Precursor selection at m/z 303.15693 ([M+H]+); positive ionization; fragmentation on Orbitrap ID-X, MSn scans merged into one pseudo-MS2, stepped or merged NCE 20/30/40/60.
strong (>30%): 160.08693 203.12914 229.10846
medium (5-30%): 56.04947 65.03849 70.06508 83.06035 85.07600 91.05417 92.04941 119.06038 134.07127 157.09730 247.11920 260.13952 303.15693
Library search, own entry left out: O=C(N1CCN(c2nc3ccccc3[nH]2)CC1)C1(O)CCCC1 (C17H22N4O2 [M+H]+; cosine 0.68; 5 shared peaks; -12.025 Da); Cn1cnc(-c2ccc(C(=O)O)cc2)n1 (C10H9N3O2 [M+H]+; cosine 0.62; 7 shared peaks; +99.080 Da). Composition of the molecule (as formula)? C14H18N6O2. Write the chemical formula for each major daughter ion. 157.09730 C7H13N2O2+; 85.07600 C4H9N2+; 83.06035 C4H7N2+; 70.06508 C4H8N+; 56.04947 C3H6N+. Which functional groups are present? carbamate; benzene ring; piperazine. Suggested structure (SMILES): CCOC(=O)N1CCN(c2nnnn2-c2ccccc2)CC1.
